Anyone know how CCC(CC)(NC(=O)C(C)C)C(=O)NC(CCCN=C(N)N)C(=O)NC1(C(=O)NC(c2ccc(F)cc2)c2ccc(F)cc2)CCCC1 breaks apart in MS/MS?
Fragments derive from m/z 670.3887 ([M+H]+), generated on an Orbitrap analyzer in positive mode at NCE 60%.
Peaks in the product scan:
70.0649 / 30% <C4H8N+>
84.0806 / 15% <C5H10N+>
86.0962 / 100% <C5H12N+>
156.1387 / 13% <C9H18NO+>
183.0608 / 22% <C13H8F+>
203.0669 / 88% <C13H9F2+>
